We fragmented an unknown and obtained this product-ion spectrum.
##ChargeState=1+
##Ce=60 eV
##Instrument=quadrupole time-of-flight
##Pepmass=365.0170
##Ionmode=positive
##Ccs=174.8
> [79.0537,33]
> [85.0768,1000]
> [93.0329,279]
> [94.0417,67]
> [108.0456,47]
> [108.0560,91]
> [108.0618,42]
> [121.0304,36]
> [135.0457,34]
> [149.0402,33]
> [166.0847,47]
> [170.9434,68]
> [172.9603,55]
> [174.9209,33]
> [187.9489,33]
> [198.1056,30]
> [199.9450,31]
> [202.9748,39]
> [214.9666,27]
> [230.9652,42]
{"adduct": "[M+H]+", "formula": "C12H17BrN2O4S", "smiles": "COc1cc(Br)c(S(=O)(=O)N2CCNCC2)cc1OC"}
